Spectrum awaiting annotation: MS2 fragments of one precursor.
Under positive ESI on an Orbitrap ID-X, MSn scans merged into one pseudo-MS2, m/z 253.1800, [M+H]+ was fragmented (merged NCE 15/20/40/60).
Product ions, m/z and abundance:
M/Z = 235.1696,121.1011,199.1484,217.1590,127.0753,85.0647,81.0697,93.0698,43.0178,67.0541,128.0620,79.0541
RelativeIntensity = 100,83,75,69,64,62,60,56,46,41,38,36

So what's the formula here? C15H24O3. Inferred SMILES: CC(C)C(C=CC(=C)CCC(C)=O)CCC(=O)O.
